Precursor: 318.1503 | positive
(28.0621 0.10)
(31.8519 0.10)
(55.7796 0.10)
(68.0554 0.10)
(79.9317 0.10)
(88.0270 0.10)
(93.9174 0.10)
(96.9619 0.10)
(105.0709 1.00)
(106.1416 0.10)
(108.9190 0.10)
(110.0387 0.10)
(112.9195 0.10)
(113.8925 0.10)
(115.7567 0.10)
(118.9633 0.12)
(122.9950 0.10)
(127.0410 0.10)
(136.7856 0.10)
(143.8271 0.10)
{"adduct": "[M+H]+", "neutral_mass": "317.1427", "candidate_formulas": "C18H20FNO3 (+1.0 ppm), C15H25Cl2N3 (+1.5 ppm), C12H26Cl2FN3O (-2.1 ppm); 38 CHNOPSFCl formulas within 10 ppm", "formula": "C18H20FNO3", "smiles": "CC(C)(O)C(O)C(=O)NC(c1ccccc1)c1ccc(F)cc1", "instrument": "Bruker timsTOF Pro 2", "collision_energy": "stepped 20/40/60 eV", "ccs": "256.3"}
